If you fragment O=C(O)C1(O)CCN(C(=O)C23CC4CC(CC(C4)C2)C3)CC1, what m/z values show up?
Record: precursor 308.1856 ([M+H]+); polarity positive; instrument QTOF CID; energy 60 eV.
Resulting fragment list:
Dominant: 135.117 [C10H15+]; 93.071 [C7H9+] | Intermediate: 107.086 [C8H11+]; 79.055 [C6H7+]; 77.040 [C6H5+]; 91.055; 81.071 [C6H9+] | Minor: 105.071
